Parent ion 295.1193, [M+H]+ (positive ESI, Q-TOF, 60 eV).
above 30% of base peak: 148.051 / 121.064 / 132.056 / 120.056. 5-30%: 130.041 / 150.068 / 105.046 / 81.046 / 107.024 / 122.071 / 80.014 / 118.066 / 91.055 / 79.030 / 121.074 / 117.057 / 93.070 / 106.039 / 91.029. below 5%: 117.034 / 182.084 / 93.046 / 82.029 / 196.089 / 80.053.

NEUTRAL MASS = 294.1117
FORMULA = C16H14N4O2
FRAGMENTS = 150.068 C7H8N3O+, 148.051 C7H6N3O+, 132.056 C7H6N3+, 130.041 C7H4N3+, 120.056 C6H6N3+
DIAGNOSTIC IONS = 91.055 = benzyl/tropylium
SMILES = Cn1cnc2[nH]c(=O)cc(C(=O)N3Cc4ccccc4C3)c21
